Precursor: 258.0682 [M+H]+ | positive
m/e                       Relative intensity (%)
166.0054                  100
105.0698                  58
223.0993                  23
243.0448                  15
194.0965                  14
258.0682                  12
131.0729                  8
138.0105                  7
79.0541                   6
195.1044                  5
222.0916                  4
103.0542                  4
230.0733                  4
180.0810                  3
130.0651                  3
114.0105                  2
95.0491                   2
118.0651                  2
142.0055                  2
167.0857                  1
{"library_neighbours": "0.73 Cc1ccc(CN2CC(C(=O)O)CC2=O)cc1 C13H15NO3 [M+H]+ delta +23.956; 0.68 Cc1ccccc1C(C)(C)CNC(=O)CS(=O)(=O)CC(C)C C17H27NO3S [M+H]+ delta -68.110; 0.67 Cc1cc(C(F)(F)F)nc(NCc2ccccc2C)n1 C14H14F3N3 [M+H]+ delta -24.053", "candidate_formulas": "C15H12ClNO (+0.7 ppm), C10H9F2N3O3 (-1.1 ppm), C14H12NO2P (+1.4 ppm), C12H13ClFNO2 (-3.7 ppm); 11 CHNOPSFCl formulas within 5 ppm", "formula": "C15H12ClNO", "groups": "benzene ring, aryl chloride", "smiles": "Cc1ccc(C2=Nc3ccc(Cl)cc3OC2)cc1", "instrument": "Orbitrap ID-X", "collision_energy": "NCE 45%"}
